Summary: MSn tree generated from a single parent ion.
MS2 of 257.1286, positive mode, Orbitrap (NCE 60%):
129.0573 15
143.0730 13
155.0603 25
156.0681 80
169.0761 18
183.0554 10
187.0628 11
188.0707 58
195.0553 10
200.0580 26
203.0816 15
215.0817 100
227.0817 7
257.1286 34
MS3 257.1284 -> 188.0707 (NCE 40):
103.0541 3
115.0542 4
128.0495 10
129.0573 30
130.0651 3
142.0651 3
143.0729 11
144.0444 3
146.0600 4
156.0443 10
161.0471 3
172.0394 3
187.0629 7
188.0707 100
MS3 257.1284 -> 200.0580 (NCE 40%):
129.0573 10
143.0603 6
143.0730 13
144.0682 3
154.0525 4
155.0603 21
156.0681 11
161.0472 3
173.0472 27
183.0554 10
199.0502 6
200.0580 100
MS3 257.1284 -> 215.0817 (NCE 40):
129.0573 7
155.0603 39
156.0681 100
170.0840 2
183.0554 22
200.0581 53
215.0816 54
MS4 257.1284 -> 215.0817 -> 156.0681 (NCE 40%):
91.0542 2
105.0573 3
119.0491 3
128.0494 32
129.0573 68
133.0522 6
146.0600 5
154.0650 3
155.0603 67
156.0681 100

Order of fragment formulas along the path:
C15H17N2O2+ -(C4H7N)-> C11H10NO2+
C15H17N2O2+ -(C4H9)-> C11H8N2O2+
C15H17N2O2+ -(C3H6)-> C12H11N2O2+ -(C2H3O2)-> C10H8N2+
Adduct: [M+H]+
Formula: C15H16N2O2
Smiles: COC(=O)c1ccc2nccc(N3CCCC3)c2c1
